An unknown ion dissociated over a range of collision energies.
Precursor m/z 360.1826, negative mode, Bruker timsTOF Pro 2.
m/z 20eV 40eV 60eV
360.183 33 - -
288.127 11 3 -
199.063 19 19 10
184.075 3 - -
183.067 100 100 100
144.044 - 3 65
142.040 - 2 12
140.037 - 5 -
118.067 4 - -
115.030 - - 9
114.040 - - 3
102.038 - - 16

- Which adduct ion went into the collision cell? [M-H]-
- What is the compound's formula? C21H23N5O
- What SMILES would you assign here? Cc1nc2c3ccccc3nc(N(Cc3ccccc3)CC(C)(C)O)n2n1
